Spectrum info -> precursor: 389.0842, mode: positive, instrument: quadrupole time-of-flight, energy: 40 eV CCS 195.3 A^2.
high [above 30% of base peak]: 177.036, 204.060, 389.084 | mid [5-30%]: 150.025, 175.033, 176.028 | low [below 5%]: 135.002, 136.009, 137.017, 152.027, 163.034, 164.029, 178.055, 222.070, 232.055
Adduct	[M+H]+
Candidate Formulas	C11H22ClF4N2O2PS (+1.3 ppm), C12H16ClF3N4O5 (+2.0 ppm), C18H17ClN4O2S (+2.2 ppm), C25H18Cl2 (-4.2 ppm), C18H20ClF2O3P (-9.6 ppm); 199 CHNOPSFCl formulas within 10 ppm
Formula	C18H17ClN4O2S
Smiles	COc1cc(NC(=O)C2CCCN2c2ncnc3sccc23)ccc1Cl
